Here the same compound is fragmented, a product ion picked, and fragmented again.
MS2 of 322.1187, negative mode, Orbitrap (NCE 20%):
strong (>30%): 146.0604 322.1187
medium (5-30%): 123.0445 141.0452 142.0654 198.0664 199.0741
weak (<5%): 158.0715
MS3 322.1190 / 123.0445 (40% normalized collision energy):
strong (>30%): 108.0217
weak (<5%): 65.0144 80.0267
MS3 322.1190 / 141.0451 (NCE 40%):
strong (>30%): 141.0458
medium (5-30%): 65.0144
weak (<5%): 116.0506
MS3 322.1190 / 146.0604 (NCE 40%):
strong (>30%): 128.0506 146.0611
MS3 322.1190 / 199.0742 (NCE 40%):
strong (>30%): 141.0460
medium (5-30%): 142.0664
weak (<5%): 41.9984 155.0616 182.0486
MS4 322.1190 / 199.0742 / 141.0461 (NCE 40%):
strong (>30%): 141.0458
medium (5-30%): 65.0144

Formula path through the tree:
C18H16N3O3-, minus C11H9N3O gives C7H7O2-
C18H16N3O3-, minus C9H11NO3 gives C9H5N2-
C18H16N3O3-, minus C9H8N2O2 gives C9H8NO-
C18H16N3O3-, minus C7H7O2 gives C11H9N3O-, minus C2H4NO gives C9H5N2-
{"adduct": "[M-H]-", "formula": "C18H17N3O3", "smiles": "COc1ccccc1OCC(=O)NN=Cc1c[nH]c2ccccc12"}
